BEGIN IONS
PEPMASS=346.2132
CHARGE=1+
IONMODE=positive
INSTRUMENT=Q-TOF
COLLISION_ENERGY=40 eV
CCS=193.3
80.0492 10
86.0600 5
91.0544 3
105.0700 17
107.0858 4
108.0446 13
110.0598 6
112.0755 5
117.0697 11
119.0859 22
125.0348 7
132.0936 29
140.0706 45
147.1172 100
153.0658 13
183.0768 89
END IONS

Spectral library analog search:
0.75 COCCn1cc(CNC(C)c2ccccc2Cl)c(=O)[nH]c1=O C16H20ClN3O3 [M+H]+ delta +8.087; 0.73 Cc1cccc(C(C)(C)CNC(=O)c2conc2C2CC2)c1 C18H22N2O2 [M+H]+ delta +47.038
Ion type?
[M+H]+
Monoisotopic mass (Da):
345.2052
From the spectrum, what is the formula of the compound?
C19H27N3O3
Fragmentation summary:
183.0768 C8H11N2O3+, 153.0658 C7H9N2O2+, 147.1172 C11H15+, 132.0936 C10H12+, 125.0348 C5H5N2O2+, 119.0859 C9H11+, 117.0697 C9H9+, 105.0700 C8H9+
What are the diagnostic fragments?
91.0544 = benzyl/tropylium
SMILES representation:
COCCn1cc(CNCc2ccc(C(C)(C)C)cc2)c(=O)[nH]c1=O
Name:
5-({[(4-tert-butylphenyl)methyl]amino}methyl)-1-(2-methoxyethyl)-1,2,3,4-tetrahydropyrimidine-2,4-dione
